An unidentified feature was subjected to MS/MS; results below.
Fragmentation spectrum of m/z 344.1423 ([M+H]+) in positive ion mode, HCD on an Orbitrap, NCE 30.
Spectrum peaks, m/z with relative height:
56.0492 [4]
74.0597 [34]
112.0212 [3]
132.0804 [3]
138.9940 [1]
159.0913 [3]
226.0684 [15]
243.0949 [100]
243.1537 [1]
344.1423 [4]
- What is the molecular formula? C18H21N3O2S
- Inferred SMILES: Cc1ccc(C2=NN(C(=O)CNCCO)C(c3cccs3)C2)cc1
